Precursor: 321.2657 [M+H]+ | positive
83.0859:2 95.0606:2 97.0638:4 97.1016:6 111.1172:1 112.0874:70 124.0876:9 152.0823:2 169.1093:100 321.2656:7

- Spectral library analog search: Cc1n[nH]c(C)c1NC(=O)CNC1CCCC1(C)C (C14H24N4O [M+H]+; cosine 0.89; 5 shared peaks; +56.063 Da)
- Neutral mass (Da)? 320.2576
- Formulas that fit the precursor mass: C15H33FN4O2 (-1.0 ppm), C18H32N4O (+2.5 ppm), C17H37ClN2O (-3.2 ppm), C15H36N4OS (-8.0 ppm); 7 CHNOPSFCl formulas within 10 ppm
- Top-ranked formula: C18H32N4O
- Interpreted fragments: 169.1093 C7H13N4O+; 124.0876 C6H10N3+; 112.0874 C5H10N3+; 97.1016 C7H13+; 97.0638 C6H9O+
- Going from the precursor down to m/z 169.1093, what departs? C11H20
- Functional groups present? amide, secondary amine, pyrazole
- Compound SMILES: Cc1cc(NC(=O)CNC(C)(C)CC2CCCCCC2)n(C)n1
- Which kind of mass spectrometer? Bruker timsTOF Pro 2
- Which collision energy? 20/40/60 eV combined
- CCS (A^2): 186.0
